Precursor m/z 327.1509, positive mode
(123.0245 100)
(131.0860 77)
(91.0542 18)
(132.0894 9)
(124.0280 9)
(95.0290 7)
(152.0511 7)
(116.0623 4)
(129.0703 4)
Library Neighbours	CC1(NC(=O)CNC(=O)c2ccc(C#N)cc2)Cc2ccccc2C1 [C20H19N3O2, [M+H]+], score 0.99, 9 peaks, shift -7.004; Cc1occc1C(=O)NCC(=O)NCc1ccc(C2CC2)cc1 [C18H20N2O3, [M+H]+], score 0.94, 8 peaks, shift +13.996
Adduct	[M+H]+
Formula	C19H19FN2O2
Fragments	131.0860 C10H11+, 123.0245 C7H4FO+, 91.0542 C7H7+
Smiles	CC1(NC(=O)CNC(=O)c2cccc(F)c2)Cc2ccccc2C1
Instrument	Bruker timsTOF Pro 2
Collision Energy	40 eV
Ccs	182.8
